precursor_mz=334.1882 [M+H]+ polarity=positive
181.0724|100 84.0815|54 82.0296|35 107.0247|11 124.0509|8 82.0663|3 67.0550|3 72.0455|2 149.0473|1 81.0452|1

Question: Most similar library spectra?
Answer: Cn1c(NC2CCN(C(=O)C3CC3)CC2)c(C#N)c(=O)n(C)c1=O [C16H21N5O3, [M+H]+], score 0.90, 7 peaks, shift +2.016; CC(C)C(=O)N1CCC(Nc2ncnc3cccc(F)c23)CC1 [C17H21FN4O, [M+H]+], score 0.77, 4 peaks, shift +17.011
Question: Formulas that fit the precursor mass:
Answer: C16H23N5O3 (+2.5 ppm), C10H25F2N5O5 (-4.4 ppm), C14H20FN9 (-4.9 ppm), C15H27NO7 (+6.5 ppm), C14H22F3N5O (+9.8 ppm); 23 CHNOPSFCl formulas within 10 ppm
Question: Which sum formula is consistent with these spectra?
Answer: C16H23N5O3
Question: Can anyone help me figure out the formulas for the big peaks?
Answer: 181.0724 C7H9N4O2+; 84.0815 C5H10N+; 82.0296 C4H4NO+
Question: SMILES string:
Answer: CC(C)C(=O)N1CCC(Nc2c(C#N)c(=O)n(C)c(=O)n2C)CC1
Question: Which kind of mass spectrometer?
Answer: Bruker timsTOF Pro 2
Question: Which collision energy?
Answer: 60 eV
Question: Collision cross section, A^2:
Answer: 179.6
